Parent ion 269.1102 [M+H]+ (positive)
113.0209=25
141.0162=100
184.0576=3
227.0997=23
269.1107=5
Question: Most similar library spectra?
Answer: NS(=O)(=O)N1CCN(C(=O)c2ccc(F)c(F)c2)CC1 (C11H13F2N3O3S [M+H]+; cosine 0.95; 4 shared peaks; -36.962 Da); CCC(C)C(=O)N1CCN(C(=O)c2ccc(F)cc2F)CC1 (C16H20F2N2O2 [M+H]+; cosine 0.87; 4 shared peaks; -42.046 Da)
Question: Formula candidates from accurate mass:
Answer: C8H12N8O3 (-1.2 ppm), C13H14F2N2O2 (+2.2 ppm), C10H21ClN2O2S (+6.3 ppm); 20 CHNOPSFCl formulas within 10 ppm
Question: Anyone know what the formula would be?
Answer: C13H14F2N2O2
Question: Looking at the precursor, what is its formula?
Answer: C13H15F2N2O2+
Question: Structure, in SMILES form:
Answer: CC(=O)N1CCN(C(=O)c2ccc(F)cc2F)CC1
Question: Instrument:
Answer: Bruker timsTOF Pro 2
Question: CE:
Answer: stepped 20/40/60 eV
Question: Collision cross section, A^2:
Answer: 160.4
